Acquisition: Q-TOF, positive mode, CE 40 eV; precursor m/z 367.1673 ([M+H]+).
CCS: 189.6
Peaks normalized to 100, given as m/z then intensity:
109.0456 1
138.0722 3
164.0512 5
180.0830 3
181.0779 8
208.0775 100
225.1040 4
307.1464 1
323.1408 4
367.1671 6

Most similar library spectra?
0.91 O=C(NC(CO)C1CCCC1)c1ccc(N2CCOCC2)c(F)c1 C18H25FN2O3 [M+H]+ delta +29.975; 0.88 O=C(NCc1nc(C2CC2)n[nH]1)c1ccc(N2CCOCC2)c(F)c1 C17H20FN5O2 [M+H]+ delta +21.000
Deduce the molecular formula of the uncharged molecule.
C18H23FN2O5
Proposed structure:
O=C(O)CC1(NC(=O)c2ccc(N3CCOCC3)c(F)c2)CCOCC1
Which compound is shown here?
2-{4-[3-fluoro-4-(morpholin-4-yl)benzamido]oxan-4-yl}acetic acid
